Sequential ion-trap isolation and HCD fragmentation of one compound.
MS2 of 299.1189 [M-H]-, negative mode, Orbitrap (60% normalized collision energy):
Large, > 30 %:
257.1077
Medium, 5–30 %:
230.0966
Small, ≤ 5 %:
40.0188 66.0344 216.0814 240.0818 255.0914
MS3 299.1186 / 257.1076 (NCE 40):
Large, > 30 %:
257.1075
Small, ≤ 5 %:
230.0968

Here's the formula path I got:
C20H15N2O-, minus C2H2O gives C18H13N2-
formula	C20H16N2O
smiles	CC(=O)Nc1ccccc1-c1cccc2c1[nH]c1ccccc12
name	GeA-69
